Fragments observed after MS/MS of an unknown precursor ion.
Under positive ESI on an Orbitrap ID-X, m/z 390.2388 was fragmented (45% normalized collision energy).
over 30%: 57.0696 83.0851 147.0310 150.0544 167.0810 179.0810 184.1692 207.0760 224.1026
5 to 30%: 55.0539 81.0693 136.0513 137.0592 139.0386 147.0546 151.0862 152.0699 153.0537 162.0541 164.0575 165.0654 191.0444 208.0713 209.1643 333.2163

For [M+H]+ the neutral molecule weighs 390.2388 - 1.0073 = 389.2315.
Exam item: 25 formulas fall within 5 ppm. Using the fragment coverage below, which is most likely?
C21H31N3O4 +0.2 ppm, 98%
C14H31N9O2S -1.6 ppm, 76%
C15H32N7O3P +2.8 ppm, 76%
C14H28FN9O3 +4.1 ppm, 82%
Best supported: C21H31N3O4, mass error +0.2 ppm, RDBE 8.
Annotated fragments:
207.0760 C10H11N2O3+, loss of C11H21NO
184.1692 C11H22NO+, loss of C10H10N2O3
150.0544 C8H8NO2+, loss of C13H24N2O2
83.0851 C6H11+, loss of C15H21N3O4
57.0696 C4H9+, loss of C17H23N3O4; butyl cation
Substructures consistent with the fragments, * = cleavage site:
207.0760 *N=Cc1ccc(OCC(N)=O)c(OC)c1
184.1692 *NC(=O)C1CCC(C(C)(C)C)CC1
57.0696 *C(C)(C)C
Candidate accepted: COc1cc(C=NNC(=O)C2CCC(C(C)(C)C)CC2)ccc1OCC(N)=O, C21H31N3O4.
